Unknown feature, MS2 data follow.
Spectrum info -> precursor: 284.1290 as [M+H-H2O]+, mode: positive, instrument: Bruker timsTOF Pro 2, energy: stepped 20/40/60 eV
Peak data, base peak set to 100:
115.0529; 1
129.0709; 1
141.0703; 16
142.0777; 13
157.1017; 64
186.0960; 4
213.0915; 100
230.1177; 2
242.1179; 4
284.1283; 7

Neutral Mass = 301.1314
Precursor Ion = C17H18NO3+
Fragments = 213.0915 C14H13O2+, 157.1017 C12H13+, 141.0703 C11H9+
Formula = C17H19NO4
Rdbe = 9
Groups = carboxylic acid; amide; benzene ring; furan
Smiles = CC(C)c1cccc(-c2ccc(C(=O)NCCC(=O)O)o2)c1
